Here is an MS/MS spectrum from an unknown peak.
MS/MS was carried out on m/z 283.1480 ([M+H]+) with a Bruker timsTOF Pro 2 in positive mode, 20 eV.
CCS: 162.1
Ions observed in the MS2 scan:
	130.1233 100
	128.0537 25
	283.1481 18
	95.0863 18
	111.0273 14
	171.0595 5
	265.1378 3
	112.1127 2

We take [M+H]+, so the intact neutral weighs 283.1480 - 1.0073 = 282.1407 Da.
Tolerance 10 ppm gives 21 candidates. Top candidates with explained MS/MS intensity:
C14H22N2O2S +1.9 ppm, 100%
C11H23FN2O3S -2.2 ppm, 87%
C7H19FN8OS +7.3 ppm, 100%
Coverage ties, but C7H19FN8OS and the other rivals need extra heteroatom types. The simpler C14H22N2O2S is right (+1.9 ppm; RDBE 5).
The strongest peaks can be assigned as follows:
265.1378 C14H21N2OS+, loss of water (H2O)
171.0595 C7H11N2OS+, loss of C7H12O
130.1233 C7H16NO+, loss of C7H7NOS
128.0537 C6H10NS+, loss of C8H13NO2
111.0273 C6H7S+, loss of C8H16N2O2
95.0863 C7H11+, loss of C7H12N2O2S
Parts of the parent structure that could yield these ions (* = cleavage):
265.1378 *CC1CCCCC1NC(=O)NCCc1cccs1
171.0595 *NC(=O)NCCc1cccs1
130.1233 *NC1CCCCC1CO
128.0537 *NCCc1cccs1
What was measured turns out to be O=C(NCCc1cccs1)NC1CCCCC1CO, i.e. C14H22N2O2S.
